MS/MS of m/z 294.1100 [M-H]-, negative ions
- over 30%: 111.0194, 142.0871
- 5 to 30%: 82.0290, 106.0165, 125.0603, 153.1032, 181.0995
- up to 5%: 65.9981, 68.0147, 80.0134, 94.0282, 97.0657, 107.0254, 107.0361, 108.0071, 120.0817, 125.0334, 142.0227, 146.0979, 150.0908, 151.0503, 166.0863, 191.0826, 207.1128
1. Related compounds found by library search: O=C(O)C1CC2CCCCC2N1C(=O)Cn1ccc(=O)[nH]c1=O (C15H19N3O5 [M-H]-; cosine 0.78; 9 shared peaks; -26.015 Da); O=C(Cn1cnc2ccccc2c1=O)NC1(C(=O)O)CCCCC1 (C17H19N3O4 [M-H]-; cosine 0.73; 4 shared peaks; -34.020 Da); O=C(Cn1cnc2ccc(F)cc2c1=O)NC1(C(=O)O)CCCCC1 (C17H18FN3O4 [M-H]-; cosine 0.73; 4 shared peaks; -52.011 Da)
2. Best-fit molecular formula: C13H17N3O5
3. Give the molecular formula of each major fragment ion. 142.0871 C7H12NO2-, 125.0603 C7H9O2-, 120.0817 C8H10N-, 111.0194 C4H3N2O2-, 82.0290 C4H4NO-, 80.0134 C4H2NO-, 65.9981 C3NO-
4. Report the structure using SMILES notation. O=C(Cn1ccc(=O)[nH]c1=O)NC1(C(=O)O)CCCCC1
5. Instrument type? Bruker timsTOF Pro 2
6. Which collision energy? 60 eV
7. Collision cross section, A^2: 170.8
